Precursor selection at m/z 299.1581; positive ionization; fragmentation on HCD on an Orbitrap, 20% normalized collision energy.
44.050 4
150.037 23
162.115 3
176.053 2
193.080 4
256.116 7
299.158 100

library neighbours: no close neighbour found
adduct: [M+H]+
candidate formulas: C13H25F2O3P (-0.4 ppm), C12H21F3N2O3 (+1.3 ppm), C18H22N2S (+1.5 ppm), C10H18N8O3 (+2.1 ppm); 13 CHNOPSFCl formulas within 5 ppm
formula: C18H22N2S
precursor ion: C18H23N2S+
fragments: 256.116 C16H18NS+, 193.080 C10H13N2S+, 150.037 C8H8NS+, 44.050 C2H6N+
class: Organoheterocyclic compounds > Diazinanes > Piperazines
smiles: Cc1ccc(Sc2ccccc2N2CCNCC2)c(C)c1
name: Vortioxetine
